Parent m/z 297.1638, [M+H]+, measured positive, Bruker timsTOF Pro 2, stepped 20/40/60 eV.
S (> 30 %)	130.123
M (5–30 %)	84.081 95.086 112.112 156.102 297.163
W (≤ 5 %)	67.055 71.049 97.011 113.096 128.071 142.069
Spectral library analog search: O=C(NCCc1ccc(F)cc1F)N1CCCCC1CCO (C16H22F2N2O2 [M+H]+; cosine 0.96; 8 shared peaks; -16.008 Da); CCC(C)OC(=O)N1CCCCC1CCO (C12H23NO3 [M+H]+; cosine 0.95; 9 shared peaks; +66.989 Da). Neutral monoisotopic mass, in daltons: 296.1558. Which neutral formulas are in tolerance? C15H24N2O2S (+2.3 ppm), C14H29ClO2S (-3.9 ppm), C10H25ClN6S (+5.2 ppm); 23 CHNOPSFCl formulas within 10 ppm. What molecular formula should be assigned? C15H24N2O2S. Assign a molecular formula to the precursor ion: C15H25N2O2S+. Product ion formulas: 156.102 C8H14NO2+; 130.123 C7H16NO+; 128.071 C6H10NO2+; 112.112 C7H14N+; 97.011 C5H5S+; 95.086 C7H11+; 84.081 C5H10N+; 67.055 C5H7+. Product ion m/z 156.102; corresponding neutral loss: C7H11NS. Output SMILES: O=C(NCCCc1cccs1)N1CCCCC1CCO.
